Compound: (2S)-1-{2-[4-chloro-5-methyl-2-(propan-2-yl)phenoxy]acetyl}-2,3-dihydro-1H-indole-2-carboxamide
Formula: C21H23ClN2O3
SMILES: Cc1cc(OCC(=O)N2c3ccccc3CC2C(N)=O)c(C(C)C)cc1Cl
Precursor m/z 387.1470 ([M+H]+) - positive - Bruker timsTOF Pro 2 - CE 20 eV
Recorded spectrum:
high (> 30 %) | 342.1254 300.0779
mid (5–30 %) | 130.0654 118.0656 314.1312 203.0827 370.1195 197.0718 345.1223
low (≤ 5 %) | 372.1218
Ion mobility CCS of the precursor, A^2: 199.0
